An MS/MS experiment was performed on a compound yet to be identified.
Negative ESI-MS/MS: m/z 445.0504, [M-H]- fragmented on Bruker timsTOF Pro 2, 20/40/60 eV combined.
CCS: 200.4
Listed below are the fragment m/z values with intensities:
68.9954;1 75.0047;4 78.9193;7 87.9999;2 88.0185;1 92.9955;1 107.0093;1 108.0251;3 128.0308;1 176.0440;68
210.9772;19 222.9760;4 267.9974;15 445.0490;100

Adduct [M-H]- -> M = 445.0504 + 1.0073 = 446.0577 Da
Allowing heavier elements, C17H18BrF3N4O2 fits at +2.6 ppm (RDBE 9).
Assigned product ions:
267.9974 C11H11BrNO2-, loss of C6H6F3N3
222.9760 C10H8BrO-, loss of C7H9F3N4O
176.0440 C6H5F3N3-, loss of C11H12BrNO2
78.9193 Br-, loss of C17H17F3N4O2; bromide
Fragment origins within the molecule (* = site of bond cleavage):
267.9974 *C(=O)NCC(CO)Cc1ccc(Br)cc1
176.0440 *c1nnn(C2CC2)c1C(F)(F)F
Best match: O=C(NCC(CO)Cc1ccc(Br)cc1)c1nnn(C2CC2)c1C(F)(F)F [C17H18BrF3N4O2]
